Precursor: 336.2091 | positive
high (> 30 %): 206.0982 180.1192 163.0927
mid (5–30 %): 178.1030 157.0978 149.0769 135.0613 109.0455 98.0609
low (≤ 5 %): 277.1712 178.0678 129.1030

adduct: [M+H]+
formula: C18H26FN3O2
fragments: 206.0982 C12H13FNO+; 180.1192 C11H15FN+; 163.0927 C11H12F+; 109.0455 C7H6F+; 98.0609 C5H8NO+
smiles: CNC(=O)C(C)(C)CNC(=O)N1CCC(c2cccc(F)c2)CC1
instrument: Bruker timsTOF Pro 2
collision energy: 40 eV
ccs: 188.1
